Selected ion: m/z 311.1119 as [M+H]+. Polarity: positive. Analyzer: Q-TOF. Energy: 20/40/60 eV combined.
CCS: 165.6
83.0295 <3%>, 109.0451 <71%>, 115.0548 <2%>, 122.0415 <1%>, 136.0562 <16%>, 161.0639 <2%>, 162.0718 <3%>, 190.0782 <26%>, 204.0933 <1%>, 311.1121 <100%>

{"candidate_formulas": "C14H13F3N4O (+1.5 ppm), C15H18O7 (-2.0 ppm), C10H18F4O6 (+2.2 ppm), C11H14N6O5 (+6.6 ppm), C14H19ClN4S (+8.8 ppm); 48 CHNOPSFCl formulas within 10 ppm", "formula": "C14H13F3N4O", "fragments": "109.0451 C7H6F+", "smiles": "c1cccc(Cc2nnc3n2CCN(C(=O)C(F)F)C3)c1F"}
